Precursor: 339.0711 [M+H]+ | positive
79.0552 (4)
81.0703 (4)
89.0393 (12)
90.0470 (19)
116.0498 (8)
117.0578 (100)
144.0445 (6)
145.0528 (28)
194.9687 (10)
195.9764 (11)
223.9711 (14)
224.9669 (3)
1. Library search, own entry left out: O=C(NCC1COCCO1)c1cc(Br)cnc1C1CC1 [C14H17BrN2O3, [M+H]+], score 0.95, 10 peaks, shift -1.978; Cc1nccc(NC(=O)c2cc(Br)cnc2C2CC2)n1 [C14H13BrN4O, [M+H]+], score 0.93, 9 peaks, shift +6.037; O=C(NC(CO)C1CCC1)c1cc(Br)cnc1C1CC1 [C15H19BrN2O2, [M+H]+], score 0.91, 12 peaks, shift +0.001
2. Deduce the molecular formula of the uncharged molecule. C15H19BrN2O2
3. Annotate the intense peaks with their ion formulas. 223.9711 C9H7BrNO+; 195.9764 C8H7BrN+; 194.9687 C8H6BrN+; 145.0528 C9H7NO+; 144.0445 C9H6NO+; 117.0578 C8H7N+; 116.0498 C8H6N+; 81.0703 C6H9+
4. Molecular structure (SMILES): C1CCC(O)C1CNC(=O)c1cc(Br)cnc1C1CC1
5. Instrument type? Bruker timsTOF Pro 2
6. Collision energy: 60 eV
7. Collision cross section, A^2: 173.6
